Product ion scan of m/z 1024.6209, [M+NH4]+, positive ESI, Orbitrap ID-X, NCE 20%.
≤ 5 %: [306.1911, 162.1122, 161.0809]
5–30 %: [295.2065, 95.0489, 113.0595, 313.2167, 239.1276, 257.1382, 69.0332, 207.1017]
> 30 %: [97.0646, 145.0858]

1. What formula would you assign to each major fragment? 313.2167 C21H29O2+; 145.0858 C7H13O3+; 113.0595 C6H9O2+; 97.0646 C6H9O+; 95.0489 C6H7O+
2. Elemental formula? C54H86O17
3. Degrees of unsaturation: 12
4. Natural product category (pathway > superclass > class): Terpenoids / Steroids / Pregnane steroids
5. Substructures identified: ester; ketone; alcohol; methoxy; steroid-type tetracycle
6. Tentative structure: CC=C(C)C(=O)OC1CC2C(CC=C3CC(OC4CC(OC)C(OC5CC(OC)C(OC6CC(OC)C(OC7CC(OC)C(O)C(C)O7)C(C)O6)C(C)O5)C(C)O4)CCC32C)C2(O)CCC(C(C)=O)C12C
7. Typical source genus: Hoodia
